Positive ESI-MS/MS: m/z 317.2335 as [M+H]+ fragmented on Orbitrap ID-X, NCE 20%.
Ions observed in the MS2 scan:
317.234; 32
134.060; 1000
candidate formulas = C18H28N4O (-0.3 ppm), C18H36S2 (+1.2 ppm), C13H28F4N4 (+3.8 ppm), C17H32O5 (+4.0 ppm), C11H25FN10 (+4.6 ppm); 7 CHNOPSFCl formulas within 5 ppm
formula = C18H28N4O
rdbe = 7
smiles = CCN1CCN(C2CCN(C(=O)CCc3ccccn3)C2)CC1
name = 1-[3-(4-ethylpiperazin-1-yl)pyrrolidin-1-yl]-3-(pyridin-2-yl)propan-1-one
